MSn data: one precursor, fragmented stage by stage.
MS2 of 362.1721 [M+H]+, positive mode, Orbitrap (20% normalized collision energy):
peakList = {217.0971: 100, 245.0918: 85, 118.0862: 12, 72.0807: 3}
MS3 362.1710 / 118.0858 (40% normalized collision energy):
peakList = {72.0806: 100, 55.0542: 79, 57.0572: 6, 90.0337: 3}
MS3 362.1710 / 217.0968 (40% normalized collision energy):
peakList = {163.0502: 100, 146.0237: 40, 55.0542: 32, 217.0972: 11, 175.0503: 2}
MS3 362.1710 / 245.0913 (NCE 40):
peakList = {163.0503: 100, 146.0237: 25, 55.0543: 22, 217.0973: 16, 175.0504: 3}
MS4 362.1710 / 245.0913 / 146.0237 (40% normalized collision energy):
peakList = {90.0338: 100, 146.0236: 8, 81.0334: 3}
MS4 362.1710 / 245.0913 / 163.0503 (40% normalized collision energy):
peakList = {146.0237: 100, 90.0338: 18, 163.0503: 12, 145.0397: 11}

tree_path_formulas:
C18H24N3O5+, minus C13H12N2O3 gives C5H12NO2+
C18H24N3O5+, minus C6H11NO3 gives C12H13N2O2+
C18H24N3O5+, minus C5H11NO2 gives C13H13N2O3+, minus C5H9NO gives C8H4NO2+
C18H24N3O5+, minus C5H11NO2 gives C13H13N2O3+, minus C5H6O gives C8H7N2O2+
Q: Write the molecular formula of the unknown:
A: C18H23N3O5
Q: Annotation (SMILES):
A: CC(C)C(NC(=O)C(C(C)C)n1c(=O)[nH]c2ccccc2c1=O)C(=O)O
